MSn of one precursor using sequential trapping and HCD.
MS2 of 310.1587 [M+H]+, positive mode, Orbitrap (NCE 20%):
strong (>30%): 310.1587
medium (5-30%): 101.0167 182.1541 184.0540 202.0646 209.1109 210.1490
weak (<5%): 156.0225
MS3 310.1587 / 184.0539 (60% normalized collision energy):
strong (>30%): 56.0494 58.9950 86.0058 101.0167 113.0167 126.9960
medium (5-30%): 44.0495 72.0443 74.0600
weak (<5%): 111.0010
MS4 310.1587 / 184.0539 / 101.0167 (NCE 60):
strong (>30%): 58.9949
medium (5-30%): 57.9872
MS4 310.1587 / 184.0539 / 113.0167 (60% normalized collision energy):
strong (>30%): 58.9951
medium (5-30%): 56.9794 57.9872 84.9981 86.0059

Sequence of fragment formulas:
C15H24N3O2S+, minus C8H14O gives C7H10N3OS+, minus C4H5NO gives C3H5N2S+
C15H24N3O2S+, minus C8H14O gives C7H10N3OS+, minus C3H5NO gives C4H5N2S+
Question: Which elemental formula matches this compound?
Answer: C15H23N3O2S
Question: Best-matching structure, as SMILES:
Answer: c1cnc(NC(=O)CN2CCOC3(CCCCCC3)C2)s1
